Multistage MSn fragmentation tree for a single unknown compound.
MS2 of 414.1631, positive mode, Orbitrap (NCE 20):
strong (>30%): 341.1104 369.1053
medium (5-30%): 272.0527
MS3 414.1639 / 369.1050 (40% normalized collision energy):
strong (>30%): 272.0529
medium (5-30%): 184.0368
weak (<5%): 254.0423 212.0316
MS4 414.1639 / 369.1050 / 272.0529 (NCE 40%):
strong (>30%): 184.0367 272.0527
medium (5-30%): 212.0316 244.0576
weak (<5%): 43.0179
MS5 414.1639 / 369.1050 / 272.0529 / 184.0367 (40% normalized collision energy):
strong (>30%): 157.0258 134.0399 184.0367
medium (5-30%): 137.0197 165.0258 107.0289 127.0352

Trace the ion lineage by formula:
C19H23F3N3O4+, minus C2H7N gives C17H16F3N2O4+
1. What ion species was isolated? [M+H]+
2. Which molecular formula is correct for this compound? C19H22F3N3O4
3. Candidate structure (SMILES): COCCN(CC(=O)N(C)C)C(=O)c1nc(-c2cccc(C(F)(F)F)c2)oc1C
